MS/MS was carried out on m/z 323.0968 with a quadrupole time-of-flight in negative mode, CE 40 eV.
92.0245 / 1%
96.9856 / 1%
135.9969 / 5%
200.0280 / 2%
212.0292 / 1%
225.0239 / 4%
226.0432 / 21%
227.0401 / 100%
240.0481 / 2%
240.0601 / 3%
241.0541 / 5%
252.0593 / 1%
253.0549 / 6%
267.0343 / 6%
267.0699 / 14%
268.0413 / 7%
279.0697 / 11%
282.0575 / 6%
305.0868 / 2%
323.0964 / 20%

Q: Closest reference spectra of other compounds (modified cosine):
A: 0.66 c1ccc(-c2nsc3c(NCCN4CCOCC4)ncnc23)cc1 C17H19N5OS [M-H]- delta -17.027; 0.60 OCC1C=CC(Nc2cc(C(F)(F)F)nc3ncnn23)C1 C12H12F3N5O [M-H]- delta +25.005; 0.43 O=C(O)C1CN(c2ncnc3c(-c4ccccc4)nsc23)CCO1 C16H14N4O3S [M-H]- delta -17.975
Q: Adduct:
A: [M-H]-
Q: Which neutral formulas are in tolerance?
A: C17H16N4OS (-1.3 ppm), C14H14F2N4O3 (+2.1 ppm), C9H20F3N2O5P (-6.5 ppm); 62 CHNOPSFCl formulas within 10 ppm
Q: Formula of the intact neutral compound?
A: C17H16N4OS
Q: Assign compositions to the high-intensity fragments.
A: 267.0699 C14H11N4S-, 227.0401 C11H7N4S-, 226.0432 C12H8N3S-
Q: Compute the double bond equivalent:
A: 12
Q: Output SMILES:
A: c1ccc(-c2nsc3c(NC4CC5CCC4O5)ncnc23)cc1
